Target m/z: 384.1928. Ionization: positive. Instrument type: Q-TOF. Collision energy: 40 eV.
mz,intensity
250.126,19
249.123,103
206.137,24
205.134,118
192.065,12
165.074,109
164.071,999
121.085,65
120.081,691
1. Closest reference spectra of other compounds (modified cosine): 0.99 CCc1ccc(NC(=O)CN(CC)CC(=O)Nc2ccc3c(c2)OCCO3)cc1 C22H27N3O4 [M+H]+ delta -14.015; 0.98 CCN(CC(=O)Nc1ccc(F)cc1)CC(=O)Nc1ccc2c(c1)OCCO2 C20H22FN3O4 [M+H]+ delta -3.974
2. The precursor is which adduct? [M+H]+
3. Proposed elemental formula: C21H25N3O4
4. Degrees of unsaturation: 11
5. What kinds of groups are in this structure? amide, tertiary amine, benzene ring
6. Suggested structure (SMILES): CCN(CC(=O)Nc1ccc(C)cc1)CC(=O)Nc1ccc2c(c1)OCCO2
